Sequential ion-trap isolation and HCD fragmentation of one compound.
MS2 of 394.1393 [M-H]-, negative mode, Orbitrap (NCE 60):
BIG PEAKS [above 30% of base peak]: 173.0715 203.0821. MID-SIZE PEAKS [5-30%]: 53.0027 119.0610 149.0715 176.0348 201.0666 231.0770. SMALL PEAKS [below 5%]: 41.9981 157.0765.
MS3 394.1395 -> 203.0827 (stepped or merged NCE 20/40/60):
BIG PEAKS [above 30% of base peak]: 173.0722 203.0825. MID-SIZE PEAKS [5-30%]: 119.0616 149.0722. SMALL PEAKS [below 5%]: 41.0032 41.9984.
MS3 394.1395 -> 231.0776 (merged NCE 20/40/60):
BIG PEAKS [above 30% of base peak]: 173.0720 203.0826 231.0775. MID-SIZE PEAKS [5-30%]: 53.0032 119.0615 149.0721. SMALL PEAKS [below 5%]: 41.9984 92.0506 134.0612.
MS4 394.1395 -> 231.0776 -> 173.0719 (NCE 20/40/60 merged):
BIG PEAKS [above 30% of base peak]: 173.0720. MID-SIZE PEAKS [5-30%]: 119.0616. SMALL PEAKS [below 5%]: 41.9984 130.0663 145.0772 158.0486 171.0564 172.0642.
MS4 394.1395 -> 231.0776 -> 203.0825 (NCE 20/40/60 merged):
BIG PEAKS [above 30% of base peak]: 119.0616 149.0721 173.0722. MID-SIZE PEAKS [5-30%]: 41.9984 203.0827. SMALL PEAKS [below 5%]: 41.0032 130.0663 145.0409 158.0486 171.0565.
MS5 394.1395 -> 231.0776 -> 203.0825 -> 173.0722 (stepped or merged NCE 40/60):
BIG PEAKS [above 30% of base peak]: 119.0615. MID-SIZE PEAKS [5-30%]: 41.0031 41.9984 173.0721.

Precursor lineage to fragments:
C21H20N3O5- -(C10H9NO3)-> C11H11N2O2-
C21H20N3O5- -(C9H9NO2)-> C12H11N2O3- -(C2H2O2)-> C10H9N2O-
C21H20N3O5- -(C9H9NO2)-> C12H11N2O3- -(CO)-> C11H11N2O2- -(CH2O)-> C10H9N2O-
Question: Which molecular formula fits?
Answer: C21H21N3O5
Question: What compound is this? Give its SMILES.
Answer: O=C(Nc1cnc2c(c1)COCC2)C1CC(=O)N(c2ccc3c(c2)OCCO3)C1
